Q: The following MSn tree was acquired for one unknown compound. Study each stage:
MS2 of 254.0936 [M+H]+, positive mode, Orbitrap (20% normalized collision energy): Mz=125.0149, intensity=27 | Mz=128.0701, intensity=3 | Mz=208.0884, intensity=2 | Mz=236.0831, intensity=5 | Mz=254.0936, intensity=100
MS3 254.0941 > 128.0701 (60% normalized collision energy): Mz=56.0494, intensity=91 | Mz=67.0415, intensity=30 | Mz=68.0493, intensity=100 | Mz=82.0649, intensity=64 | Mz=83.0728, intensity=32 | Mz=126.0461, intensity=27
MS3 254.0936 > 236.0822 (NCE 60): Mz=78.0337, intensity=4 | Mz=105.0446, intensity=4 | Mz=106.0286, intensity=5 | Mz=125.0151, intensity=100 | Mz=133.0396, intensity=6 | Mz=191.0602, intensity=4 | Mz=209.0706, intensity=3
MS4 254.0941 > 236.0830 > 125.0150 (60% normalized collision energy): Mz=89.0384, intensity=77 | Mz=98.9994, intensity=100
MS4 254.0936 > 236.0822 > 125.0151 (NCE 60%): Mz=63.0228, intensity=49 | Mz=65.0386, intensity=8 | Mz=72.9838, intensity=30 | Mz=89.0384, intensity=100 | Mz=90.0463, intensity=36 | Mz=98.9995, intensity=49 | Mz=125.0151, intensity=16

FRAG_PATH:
C13H17ClNO2+ -(C7H7Cl)-> C6H10NO2+
C13H17ClNO2+ -(H2O)-> C13H15ClNO+ -(C6H9NO)-> C7H6Cl+
C13H17ClNO2+ -(H2O)-> C13H15ClNO+ -(C6H9NO)-> C7H6Cl+
1. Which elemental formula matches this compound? C13H16ClNO2
2. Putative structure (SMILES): C1CC(C(=O)O)CN(Cc2ccccc2Cl)C1
